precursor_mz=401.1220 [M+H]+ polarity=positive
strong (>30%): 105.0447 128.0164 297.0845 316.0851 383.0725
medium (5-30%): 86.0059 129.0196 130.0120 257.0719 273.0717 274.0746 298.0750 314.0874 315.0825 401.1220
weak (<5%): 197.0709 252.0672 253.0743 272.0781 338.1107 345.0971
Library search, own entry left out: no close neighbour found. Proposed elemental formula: C20H15F3N4O2. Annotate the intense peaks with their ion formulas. 345.0971 C17H12F3N4O+; 297.0845 C14H12F3N2O2+; 272.0781 C12H11F3N2O2+; 257.0719 C14H10FN2O2+; 197.0709 C12H9N2O+; 105.0447 C6H5N2+. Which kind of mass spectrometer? Orbitrap ID-X. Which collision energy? NCE 30%.
